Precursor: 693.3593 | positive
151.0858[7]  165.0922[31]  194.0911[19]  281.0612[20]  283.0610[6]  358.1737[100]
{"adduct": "[2M+Na]+", "formula": "C17H25N3O4", "name": "N-[(1R)-1-(2,4-dimethoxyphenyl)ethyl]-4-ethyl-3-oxopiperazine-1-carboxamide", "smiles": "CCN1CCN(C(=O)NC(C)c2ccc(OC)cc2OC)CC1=O", "instrument": "Bruker timsTOF Pro 2", "collision_energy": "60 eV", "ccs": "254.1"}
